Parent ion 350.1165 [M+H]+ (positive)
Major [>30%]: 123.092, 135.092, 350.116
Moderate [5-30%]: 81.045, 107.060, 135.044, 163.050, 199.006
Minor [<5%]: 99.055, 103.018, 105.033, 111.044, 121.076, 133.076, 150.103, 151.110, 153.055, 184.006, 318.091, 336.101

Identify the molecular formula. C16H19N3O4S
Which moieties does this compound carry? ester; methoxy; sulfonamide; benzene ring; pyrazole
Deduced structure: COC(=O)c1ccc(S(=O)(=O)NCc2cnn3c2CCCC3)cc1
Which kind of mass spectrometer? Orbitrap ID-X
Which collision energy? NCE 20/45/60 merged
